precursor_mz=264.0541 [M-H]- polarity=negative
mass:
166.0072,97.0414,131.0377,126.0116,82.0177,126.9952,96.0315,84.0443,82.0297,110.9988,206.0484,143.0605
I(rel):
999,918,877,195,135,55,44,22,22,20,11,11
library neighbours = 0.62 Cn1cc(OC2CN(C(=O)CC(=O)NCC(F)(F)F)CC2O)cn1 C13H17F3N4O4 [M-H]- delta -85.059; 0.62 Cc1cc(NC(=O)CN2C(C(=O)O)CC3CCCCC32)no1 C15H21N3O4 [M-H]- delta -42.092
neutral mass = 265.0618
candidate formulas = C9H16Cl2F3N (+0.7 ppm), C12H12ClN3O2 (-1.6 ppm), C10H16FNO2S2 (+2.7 ppm); 28 CHNOPSFCl formulas within 10 ppm
formula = C12H12ClN3O2
fragments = 166.0072 C8H5ClNO-; 126.0116 C6H5ClN-; 97.0414 C4H5N2O-
smiles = Cn1cc(OCC(=O)Nc2cccc(Cl)c2)cn1
instrument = Bruker timsTOF Pro 2
collision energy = 40 eV
ccs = 161.3
